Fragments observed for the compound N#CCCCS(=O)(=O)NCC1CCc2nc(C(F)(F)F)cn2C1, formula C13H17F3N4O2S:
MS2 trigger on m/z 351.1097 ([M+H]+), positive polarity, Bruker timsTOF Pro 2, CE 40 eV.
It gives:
150.041 77
163.048 11 C6H6F3N2+
164.057 21
170.065 5
183.074 16
189.064 52 C8H8F3N2+
190.070 55
200.100 10
203.080 21 C9H10F3N2+
219.098 6
220.106 21 C9H13F3N3+
331.105 79 C13H17F2N4O2S+
351.110 100 C13H18F3N4O2S+
